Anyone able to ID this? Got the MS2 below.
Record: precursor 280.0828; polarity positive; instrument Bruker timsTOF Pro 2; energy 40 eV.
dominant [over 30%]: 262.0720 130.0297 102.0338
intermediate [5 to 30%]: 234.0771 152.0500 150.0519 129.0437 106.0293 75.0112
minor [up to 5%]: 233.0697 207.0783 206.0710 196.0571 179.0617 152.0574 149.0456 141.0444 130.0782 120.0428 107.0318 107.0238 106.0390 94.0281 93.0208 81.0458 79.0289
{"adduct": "[M+H]+", "neutral_mass": "279.0756", "precursor_ion": "C14H10N5O2+", "formula": "C14H9N5O2", "rdbe": "13", "smiles": "N#Cc1ccc(C(=O)Nc2nnc(-c3ccoc3)[nH]2)cc1", "name": "4-cyano-N-[5-(furan-3-yl)-4H-1,2,4-triazol-3-yl]benzamide"}
